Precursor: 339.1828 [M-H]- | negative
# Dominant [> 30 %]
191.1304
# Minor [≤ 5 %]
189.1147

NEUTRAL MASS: 340.1899
FORMULA: C19H24N4O2
SMILES: COc1ccc(CC(=O)N2CCC(c3n[nH]c(C4CC4)n3)CC2)cc1
INSTRUMENT: Bruker timsTOF Pro 2
COLLISION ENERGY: 40 eV
CCS: 191.8
